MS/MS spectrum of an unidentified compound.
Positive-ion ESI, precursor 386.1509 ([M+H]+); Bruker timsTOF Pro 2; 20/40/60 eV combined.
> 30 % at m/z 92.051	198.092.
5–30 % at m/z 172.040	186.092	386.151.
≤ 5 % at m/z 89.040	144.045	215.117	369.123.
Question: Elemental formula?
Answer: C23H19N3O3
Question: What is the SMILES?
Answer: c1cccc2c(C(=O)NCc3ccc(OCc4cccnc4)cc3)c[nH]c(=O)c12
